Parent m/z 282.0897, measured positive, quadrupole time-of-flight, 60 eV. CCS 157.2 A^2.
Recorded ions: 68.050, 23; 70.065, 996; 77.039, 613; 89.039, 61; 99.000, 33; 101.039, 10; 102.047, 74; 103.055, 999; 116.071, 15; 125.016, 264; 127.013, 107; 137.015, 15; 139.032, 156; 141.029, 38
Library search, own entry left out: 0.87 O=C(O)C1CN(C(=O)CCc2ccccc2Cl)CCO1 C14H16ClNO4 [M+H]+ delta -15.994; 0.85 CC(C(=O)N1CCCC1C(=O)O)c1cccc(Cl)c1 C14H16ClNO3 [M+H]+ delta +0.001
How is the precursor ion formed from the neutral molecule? [M+H]+
Possible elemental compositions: C14H16ClNO3 (+2.0 ppm), C10H14F3N3OS (+5.2 ppm), C12H12F5NO (-5.3 ppm), C8H17ClN5O2P (+5.6 ppm); 33 CHNOPSFCl formulas within 10 ppm
Composition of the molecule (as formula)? C14H16ClNO3
Major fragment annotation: 139.032 C8H8Cl+, 125.016 C7H6Cl+, 103.055 C8H7+, 102.047 C8H6+, 89.039 C7H5+, 77.039 C6H5+, 70.065 C4H8N+
Telltale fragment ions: 125.016 = chlorobenzyl, 77.039 = phenyl, 70.065 = pyrrolinium (proline/pyrrolidine immonium)
Which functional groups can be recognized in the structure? carboxylic acid; amide; benzene ring; pyrrolidine; aryl chloride
Predicted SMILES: O=C(O)C1CCCN1C(=O)CCc1cccc(Cl)c1
Identify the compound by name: (2R)-1-[3-(3-chlorophenyl)propanoyl]pyrrolidine-2-carboxylic acid
